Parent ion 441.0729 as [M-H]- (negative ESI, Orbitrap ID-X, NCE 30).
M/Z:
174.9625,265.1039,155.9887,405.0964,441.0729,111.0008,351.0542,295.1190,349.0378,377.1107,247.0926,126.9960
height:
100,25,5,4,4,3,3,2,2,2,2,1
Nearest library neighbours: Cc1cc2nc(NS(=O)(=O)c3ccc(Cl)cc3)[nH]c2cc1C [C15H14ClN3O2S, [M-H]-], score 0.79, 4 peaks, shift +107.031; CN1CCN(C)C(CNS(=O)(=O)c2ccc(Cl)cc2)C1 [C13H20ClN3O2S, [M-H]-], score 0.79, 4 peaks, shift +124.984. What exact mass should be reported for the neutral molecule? 442.0817. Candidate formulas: C23H12F2N6S (-2.4 ppm), C21H21ClF2O4S (-3.5 ppm), C22H19O8P (-3.6 ppm), C10H21Cl2FN6O8 (+4.5 ppm), C18H16ClN8O2P (-4.7 ppm); 176 CHNOPSFCl formulas within 5 ppm. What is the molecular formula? C21H21ClF2O4S. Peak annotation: 405.0964 C21H19F2O4S-, 174.9625 C6H4ClO2S-, 111.0008 C6H4Cl-. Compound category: Fatty Acyls / Fatty acids and conjugates. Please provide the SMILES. O=C(O)CCC1CCC(c2cc(F)ccc2F)(S(=O)(=O)c2ccc(Cl)cc2)CC1.
